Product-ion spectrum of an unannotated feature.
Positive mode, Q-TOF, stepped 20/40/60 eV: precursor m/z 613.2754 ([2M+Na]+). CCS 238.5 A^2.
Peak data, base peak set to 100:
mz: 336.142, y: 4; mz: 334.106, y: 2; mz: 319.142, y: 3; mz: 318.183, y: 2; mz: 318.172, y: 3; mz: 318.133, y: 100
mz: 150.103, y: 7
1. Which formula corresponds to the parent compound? C16H17N5O
2. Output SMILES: Cn1cnc2c1CCN(Cc1nnc(-c3ccccc3)o1)C2
